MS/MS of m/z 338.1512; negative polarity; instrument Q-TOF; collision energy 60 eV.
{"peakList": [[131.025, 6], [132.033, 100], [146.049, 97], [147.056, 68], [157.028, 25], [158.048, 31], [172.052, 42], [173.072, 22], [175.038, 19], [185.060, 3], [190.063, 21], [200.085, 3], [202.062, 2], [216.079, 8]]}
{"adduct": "[M-H]-", "candidate_formulas": "C10H23FN7O3P (+0.2 ppm), C19H21N3O3 (+0.5 ppm), C16H28ClF2NS (-4.2 ppm), C16H31Cl2NS (+9.0 ppm); 45 CHNOPSFCl formulas within 10 ppm", "formula": "C19H21N3O3", "precursor_ion": "C19H20N3O3-", "groups": "amide, alcohol, benzene ring, imidazole", "smiles": "CC(NC(=O)c1ccc2[nH]c(=O)n(C)c2c1)C(O)Cc1ccccc1"}
